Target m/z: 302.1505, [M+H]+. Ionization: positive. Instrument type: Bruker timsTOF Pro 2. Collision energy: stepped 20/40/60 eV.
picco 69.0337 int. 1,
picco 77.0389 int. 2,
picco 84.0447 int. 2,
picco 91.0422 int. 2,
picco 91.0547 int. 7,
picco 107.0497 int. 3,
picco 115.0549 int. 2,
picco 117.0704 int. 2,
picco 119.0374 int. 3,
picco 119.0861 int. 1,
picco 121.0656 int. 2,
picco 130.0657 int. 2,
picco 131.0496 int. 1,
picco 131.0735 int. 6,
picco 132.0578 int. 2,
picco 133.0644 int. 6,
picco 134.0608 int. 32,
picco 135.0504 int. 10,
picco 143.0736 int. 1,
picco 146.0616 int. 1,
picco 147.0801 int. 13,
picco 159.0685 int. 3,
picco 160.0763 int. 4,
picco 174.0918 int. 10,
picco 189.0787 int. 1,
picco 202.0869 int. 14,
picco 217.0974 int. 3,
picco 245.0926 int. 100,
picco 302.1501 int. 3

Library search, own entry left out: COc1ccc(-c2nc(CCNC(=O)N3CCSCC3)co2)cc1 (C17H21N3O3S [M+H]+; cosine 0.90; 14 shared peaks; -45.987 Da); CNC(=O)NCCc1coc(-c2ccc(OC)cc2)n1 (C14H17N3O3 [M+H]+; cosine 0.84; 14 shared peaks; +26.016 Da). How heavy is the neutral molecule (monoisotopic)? 301.1426. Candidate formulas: C8H21ClFN7O2 (+1.0 ppm), C16H19N3O3 (+1.9 ppm), C11H25F2N3S2 (-8.5 ppm); 30 CHNOPSFCl formulas within 10 ppm. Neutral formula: C16H19N3O3. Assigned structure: COc1ccc(-c2nc(CCNC(=O)N3CCC3)co2)cc1.
